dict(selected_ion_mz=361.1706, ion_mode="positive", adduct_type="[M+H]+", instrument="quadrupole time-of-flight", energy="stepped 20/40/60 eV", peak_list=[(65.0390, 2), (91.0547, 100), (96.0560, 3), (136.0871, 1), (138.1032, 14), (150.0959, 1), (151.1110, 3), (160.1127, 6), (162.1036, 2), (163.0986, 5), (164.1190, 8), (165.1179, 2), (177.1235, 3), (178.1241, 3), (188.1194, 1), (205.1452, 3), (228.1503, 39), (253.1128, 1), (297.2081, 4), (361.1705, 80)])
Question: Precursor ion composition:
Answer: C18H25N4O2S+
Question: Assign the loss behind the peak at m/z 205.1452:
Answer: C7H8O2S
Question: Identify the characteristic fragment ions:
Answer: 91.0547 = benzyl/tropylium
Question: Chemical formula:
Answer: C18H24N4O2S
Question: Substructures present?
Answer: sulfonamide; benzene ring; pyrrolidine
Question: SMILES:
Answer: O=S(=O)(Cc1ccccc1)N1CCCC1c1nnc2n1CCCCC2
